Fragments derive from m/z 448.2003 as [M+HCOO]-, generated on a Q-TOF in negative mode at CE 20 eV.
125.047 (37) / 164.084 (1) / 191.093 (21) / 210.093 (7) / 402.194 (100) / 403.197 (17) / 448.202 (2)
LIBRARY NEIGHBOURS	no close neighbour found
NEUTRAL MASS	403.2008
FORMULA	C23H25N5O2
NEUTRAL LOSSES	CH2O2 (formic acid from the adduct) to 402.194
GROUPS	amide; benzene ring; piperidine; imidazole
SMILES	NC(=O)c1ncn(C2CCN(C(=O)C3CC3c3ccc4ccccc4c3)CC2)c1N
